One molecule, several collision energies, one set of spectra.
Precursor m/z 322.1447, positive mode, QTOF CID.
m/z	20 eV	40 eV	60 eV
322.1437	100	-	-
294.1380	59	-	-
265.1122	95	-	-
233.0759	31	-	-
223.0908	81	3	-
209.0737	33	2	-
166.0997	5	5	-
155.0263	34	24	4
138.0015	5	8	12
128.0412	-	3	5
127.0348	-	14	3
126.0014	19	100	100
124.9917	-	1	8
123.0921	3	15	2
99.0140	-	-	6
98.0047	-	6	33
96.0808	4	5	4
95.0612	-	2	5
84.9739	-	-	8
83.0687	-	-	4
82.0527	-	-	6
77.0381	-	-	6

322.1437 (C13H20N7OS+) is most intense at low collision energy but is overtaken by 126.0014 (C5H4NOS+) at high collision energy.
{"adduct": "[M+H]+", "fragments": "209.0737 C10H13N2OS+, 155.0263 C6H7N2OS+, 138.0015 C6H4NOS+, 126.0014 C5H4NOS+, 98.0047 C4H4NS+", "formula": "C13H19N7OS", "smiles": "NCCc1nc(C(=O)N2CCCC(Cc3nnn[nH]3)C2)cs1"}
